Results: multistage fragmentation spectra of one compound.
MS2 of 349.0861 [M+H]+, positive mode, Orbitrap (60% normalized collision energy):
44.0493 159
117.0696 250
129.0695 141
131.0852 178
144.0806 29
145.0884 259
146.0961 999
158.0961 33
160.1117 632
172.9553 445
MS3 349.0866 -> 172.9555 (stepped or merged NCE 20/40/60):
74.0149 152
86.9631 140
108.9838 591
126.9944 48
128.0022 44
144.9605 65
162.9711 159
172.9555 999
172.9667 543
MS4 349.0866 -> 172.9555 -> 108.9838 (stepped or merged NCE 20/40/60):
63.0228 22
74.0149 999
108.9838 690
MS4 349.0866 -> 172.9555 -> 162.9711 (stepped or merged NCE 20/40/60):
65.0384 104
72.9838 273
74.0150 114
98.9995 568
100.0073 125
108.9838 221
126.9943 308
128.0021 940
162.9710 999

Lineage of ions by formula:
C18H19Cl2N2O+ -(C11H16N2)-> C7H3Cl2O+ -(CHClO)-> C6H2Cl+
Empirical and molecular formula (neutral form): C18H18Cl2N2O. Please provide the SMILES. CN1CCc2ccccc2C1CNC(=O)c1ccc(Cl)c(Cl)c1. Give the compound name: BPR1M97.
